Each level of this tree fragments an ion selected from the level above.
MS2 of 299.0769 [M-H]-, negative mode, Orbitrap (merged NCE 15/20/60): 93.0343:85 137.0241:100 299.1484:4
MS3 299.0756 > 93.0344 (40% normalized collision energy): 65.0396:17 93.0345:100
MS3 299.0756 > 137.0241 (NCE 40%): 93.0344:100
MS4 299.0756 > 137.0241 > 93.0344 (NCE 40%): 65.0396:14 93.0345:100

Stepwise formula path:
C13H15O8- -(C7H10O7)-> C6H5O-
C13H15O8- -(C6H10O5)-> C7H5O3- -(CO2)-> C6H5O-
{"formula": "C13H16O8", "class": "Organooxygen compounds / Carbohydrates and carbohydrate conjugates", "np_class": "Shikimates and Phenylpropanoids > Phenolic acids (C6-C1)", "smiles": "O=C(O)c1ccc(OC2OC(CO)C(O)C(O)C2O)cc1", "name": "4-(beta-D-glucosyloxy)benzoic acid", "reported_from": "Pinus densiflora, Picea abies, Lithospermum erythrorhizon and others"}
